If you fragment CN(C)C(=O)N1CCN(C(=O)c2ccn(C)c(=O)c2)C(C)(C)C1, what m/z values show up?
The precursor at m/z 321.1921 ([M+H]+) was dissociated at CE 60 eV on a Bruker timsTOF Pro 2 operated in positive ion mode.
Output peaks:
strong (>30%): 72.045 78.034 80.050 108.045
medium (5-30%): 93.070 110.060 136.040 179.082
weak (<5%): 98.097 162.092 216.113
Collision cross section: 173.6
